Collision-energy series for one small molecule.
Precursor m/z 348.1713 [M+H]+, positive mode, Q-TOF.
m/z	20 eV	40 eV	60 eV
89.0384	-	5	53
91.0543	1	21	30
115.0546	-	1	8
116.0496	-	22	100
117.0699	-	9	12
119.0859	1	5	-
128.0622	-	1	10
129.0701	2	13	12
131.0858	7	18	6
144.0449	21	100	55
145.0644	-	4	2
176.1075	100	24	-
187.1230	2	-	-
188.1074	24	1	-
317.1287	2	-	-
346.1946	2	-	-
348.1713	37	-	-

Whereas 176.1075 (C11H14NO+) is the most intense fragment under gentle conditions, 116.0496 (C8H6N+) prevails under harsh ones.
formula: C21H21N3O2
smiles: Cc1ccc(C(=O)NCC2CC(=O)N(C)C2c2ccccc2)cc1C#N
name: 3-cyano-4-methyl-N-{[(2R,3S)-1-methyl-5-oxo-2-phenylpyrrolidin-3-yl]methyl}benzamide
